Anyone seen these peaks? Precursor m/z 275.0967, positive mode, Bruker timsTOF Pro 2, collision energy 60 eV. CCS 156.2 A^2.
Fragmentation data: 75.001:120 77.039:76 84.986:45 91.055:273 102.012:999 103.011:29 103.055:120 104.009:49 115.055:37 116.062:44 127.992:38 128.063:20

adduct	[M+H]+
formula	C13H14N4OS
smiles	O=C(NCC1(c2ccccc2)CC1)Nc1nncs1
